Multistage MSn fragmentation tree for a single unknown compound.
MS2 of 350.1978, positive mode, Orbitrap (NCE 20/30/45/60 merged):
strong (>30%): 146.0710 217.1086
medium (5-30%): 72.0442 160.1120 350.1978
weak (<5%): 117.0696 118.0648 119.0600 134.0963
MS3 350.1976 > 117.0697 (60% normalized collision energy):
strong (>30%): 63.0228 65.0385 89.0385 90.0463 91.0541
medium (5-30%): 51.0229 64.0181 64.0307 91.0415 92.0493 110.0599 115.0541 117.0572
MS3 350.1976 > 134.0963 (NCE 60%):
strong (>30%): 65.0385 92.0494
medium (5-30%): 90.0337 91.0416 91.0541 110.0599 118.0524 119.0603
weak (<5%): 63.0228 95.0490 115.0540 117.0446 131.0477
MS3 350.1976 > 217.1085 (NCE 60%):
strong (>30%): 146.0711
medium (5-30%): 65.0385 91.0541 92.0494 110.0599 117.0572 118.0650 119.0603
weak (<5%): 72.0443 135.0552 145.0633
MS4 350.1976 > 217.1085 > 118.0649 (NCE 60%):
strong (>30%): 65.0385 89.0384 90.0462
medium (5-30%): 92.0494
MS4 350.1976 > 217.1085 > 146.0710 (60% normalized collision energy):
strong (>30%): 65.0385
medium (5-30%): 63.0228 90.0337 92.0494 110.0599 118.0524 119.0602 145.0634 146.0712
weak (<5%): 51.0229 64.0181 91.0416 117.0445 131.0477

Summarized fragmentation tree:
C20H24N5O+ -(C11H15N5O)-> C9H9+
C20H24N5O+ -(C11H12N4O)-> C9H12N+
C20H24N5O+ -(C9H11N)-> C11H13N4O+ -(C3H5N3O)-> C8H8N+
C20H24N5O+ -(C9H11N)-> C11H13N4O+ -(C3H5NO)-> C8H8N3+
Adduct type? [M+H]+. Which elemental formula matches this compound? C20H23N5O. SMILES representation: Cc1cnc2c(cnn2CC(=O)NCCN2CCc3ccccc3C2)c1.
